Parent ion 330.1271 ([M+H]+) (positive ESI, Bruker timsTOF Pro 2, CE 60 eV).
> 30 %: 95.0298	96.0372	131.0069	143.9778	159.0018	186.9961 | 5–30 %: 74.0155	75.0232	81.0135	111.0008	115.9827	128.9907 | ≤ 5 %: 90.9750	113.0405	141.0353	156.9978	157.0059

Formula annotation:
C16H21ClFNO3
Give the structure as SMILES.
COc1cc(Cl)c(F)c(C(=O)N(C)CCC2CCOCC2)c1
